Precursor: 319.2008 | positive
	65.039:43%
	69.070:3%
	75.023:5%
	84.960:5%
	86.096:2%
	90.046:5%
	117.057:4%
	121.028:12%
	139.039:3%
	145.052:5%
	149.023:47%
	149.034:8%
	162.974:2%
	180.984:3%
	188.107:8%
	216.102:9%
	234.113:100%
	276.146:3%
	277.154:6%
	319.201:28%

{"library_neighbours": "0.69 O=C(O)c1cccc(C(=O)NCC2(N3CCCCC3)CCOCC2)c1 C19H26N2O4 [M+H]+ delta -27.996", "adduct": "[M]+", "formula": "C16H25N5O2", "fragments": "277.154 C13H19N5O2+; 276.146 C13H18N5O2+; 234.113 C11H14N4O2+; 69.070 C5H9+; 65.039 C5H5+", "smiles": "CCCn1c(N2CCCCCC2)nc2c1c(=O)n(C)c(=O)n2C", "name": "8-(1-azepanyl)-1,3-dimethyl-7-propyl-3,7-dihydro-1H-purine-2,6-dione", "instrument": "Orbitrap ID-X, MSn scans merged into one pseudo-MS2", "collision_energy": "merged NCE 20/30/40/60"}
